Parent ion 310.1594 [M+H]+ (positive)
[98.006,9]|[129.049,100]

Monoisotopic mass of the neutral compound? 309.1511
Formula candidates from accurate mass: C10H18F3N7O (-1.2 ppm), C20H20FNO (-2.5 ppm), C15H23N3O2S (+3.3 ppm), C12H22ClF2N5 (-3.4 ppm), C13H25FNO4P (+5.2 ppm); 27 CHNOPSFCl formulas within 10 ppm
Q: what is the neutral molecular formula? C15H23N3O2S
Inferred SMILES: CN(Cc1cscn1)C(=O)NC1CCOC2(CCCC2)C1
Instrument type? Bruker timsTOF Pro 2
Energy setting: 20 eV
Collision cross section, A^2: 177.8
